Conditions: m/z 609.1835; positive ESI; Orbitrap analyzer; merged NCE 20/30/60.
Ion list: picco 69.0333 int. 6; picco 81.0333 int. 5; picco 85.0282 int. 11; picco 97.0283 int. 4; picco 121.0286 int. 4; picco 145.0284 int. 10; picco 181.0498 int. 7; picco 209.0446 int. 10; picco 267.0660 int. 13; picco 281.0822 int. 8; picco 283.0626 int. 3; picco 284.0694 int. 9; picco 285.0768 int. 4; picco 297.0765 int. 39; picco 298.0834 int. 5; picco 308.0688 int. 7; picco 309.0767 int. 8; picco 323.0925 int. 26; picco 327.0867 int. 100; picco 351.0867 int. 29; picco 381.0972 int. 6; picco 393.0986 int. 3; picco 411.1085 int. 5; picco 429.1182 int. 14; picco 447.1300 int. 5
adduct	[M+H]+
neutral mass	608.1741
precursor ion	C28H33O15+
fragments	429.1182 C22H21O9+, 351.0867 C20H15O6+, 327.0867 C18H15O6+, 323.0925 C19H15O5+, 297.0765 C17H13O5+, 267.0660 C16H11O4+, 145.0284 C9H5O2+, 85.0282 C4H5O2+
neutral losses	C6H12O6 (a hexose) to 429.1182
formula	C28H32O15
rdbe	13
class	Flavonoids / Flavonoid glycosides
np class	Shikimates and Phenylpropanoids / Flavonoids
groups	phenol, alcohol, methoxy, glycoside, benzene ring
smiles	C1(OC2OC(CO)C(O)C(O)C2O)C(c2c(OC)cc3oc(-c4ccc(O)cc4)cc(=O)c3c2O)OC(CO)C(O)C1O
name	Spinosin
